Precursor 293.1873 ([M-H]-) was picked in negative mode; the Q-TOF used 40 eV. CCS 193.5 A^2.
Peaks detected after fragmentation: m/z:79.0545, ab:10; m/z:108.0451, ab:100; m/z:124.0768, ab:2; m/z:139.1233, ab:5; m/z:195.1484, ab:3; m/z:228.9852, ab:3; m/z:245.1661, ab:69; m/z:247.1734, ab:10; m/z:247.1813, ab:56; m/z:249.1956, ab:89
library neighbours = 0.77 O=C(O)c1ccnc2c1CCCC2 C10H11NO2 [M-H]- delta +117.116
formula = C16H26N2O3
fragments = 249.1956 C15H25N2O-; 247.1813 C15H23N2O-; 245.1661 C15H21N2O-; 139.1233 C8H15N2-; 108.0451 C6H6NO-; 79.0545 C6H7-
neutral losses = CO2 (carbon dioxide) to 249.1956; CH2O2 (formic acid (or H2O + CO)) to 247.1813
smiles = NCC1CCC(CNC(=O)C2(C(=O)O)CC=CCC2)CC1
name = 1-({[(1r,4r)-4-(aminomethyl)cyclohexyl]methyl}carbamoyl)cyclohex-3-ene-1-carboxylic acid
